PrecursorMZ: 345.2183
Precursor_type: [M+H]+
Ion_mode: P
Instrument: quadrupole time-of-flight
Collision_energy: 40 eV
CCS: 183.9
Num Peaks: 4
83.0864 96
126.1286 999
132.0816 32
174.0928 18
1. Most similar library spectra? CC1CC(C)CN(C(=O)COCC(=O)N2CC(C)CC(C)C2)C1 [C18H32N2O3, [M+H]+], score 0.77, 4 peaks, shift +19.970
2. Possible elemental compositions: C10H29FN8O2S (-2.3 ppm), C20H28N2O3 (+3.0 ppm), C20H31ClF2 (+8.1 ppm); 26 CHNOPSFCl formulas within 10 ppm
3. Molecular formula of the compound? C20H28N2O3
4. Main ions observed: 132.0816 C9H10N+; 126.1286 C8H16N+; 83.0864 C6H11+
5. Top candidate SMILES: CN(CCC(=O)N1Cc2ccccc2C(C(=O)O)C1)C1CCCCC1
